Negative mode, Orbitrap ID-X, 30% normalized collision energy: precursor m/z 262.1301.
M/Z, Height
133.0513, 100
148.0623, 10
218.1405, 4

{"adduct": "[M-H]-", "candidate_formulas": "C7H18ClN9 (0.0 ppm), C12H25NOS2 (-1.4 ppm), C7H17F4N5O (+1.7 ppm), C11H21NO6 (+1.9 ppm), C12H17N5O2 (-3.2 ppm)", "formula": "C12H17N5O2", "fragments": "218.1405 C11H16N5-; 148.0623 C6H6N5-; 133.0513 C6H5N4-", "rdbe": "7", "smiles": "CCCCC(Nc1cc(C)nc2ncnn12)C(=O)O"}
